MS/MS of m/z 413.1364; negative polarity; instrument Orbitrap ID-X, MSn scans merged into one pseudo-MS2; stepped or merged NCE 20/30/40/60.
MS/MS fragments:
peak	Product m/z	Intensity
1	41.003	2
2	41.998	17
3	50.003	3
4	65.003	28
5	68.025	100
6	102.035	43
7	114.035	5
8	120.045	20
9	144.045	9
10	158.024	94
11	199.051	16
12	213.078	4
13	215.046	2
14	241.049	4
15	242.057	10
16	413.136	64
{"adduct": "[M-H]-", "fragments": "102.035 C7H4N-; 68.025 C2H2N3-; 65.003 C4HO-", "diagnostic_ions": "41.998 = cyanate", "formula": "C22H18N6O3", "rdbe": "17", "smiles": "Cc1noc2nc(-c3ccco3)cc(C(=O)NCc3ccccc3Cn3cncn3)c12"}
